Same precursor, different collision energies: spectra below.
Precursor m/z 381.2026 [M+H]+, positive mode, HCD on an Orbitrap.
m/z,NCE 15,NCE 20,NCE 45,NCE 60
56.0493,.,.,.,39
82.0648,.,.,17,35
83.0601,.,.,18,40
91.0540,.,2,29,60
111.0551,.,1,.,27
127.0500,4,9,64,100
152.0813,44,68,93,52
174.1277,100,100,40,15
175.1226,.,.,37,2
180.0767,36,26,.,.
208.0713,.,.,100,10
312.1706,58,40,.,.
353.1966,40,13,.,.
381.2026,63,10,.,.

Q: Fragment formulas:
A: 174.1277 C12H16N+, 91.0540 C7H7+, 82.0648 C5H8N+, 56.0493 C3H6N+
Q: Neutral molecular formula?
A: C20H24N6O2
Q: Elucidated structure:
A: C(c1ccccc1)C1CCN(C(=O)c2nnn(Cc3nnc(C)o3)c2C)CC1
